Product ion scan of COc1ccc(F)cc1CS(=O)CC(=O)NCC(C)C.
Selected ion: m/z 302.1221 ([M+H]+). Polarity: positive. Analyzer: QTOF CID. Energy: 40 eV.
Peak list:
83.0297 6 C5H4F+
91.0547 2 C7H7+
109.0453 100 C7H6F+
111.0609 12 C7H8F+
137.0514 2
139.0560 58 C8H8FO+
